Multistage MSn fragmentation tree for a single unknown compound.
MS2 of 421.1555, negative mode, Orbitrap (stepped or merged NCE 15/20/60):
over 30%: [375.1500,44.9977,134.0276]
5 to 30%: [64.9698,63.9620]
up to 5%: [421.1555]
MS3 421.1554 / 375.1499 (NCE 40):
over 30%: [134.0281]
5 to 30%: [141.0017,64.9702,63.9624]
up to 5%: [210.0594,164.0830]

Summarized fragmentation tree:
C19H25N4O5S-, minus CH2O2 gives C18H23N4O3S-
{"adduct": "[M+HCOO]-", "formula": "C18H24N4O3S", "smiles": "c1(S(=O)(=O)N2CCCC2)cccc(C(=O)NCCCc2cnn(C)c2)c1"}
